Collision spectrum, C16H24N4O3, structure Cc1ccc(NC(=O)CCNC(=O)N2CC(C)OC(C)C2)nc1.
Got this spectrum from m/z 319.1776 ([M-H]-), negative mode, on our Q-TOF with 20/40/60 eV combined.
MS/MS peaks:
peakList <- data.frame(mass_to_charge = c(319.1779, 204.0770, 161.0715, 149.0714, 107.0620),
  I = c(20, 12, 3, 9, 100),
  ann = c("C16H23N4O3-", "C10H10N3O2-", "C9H9N2O-", "C8H9N2O-", "C6H7N2-"))
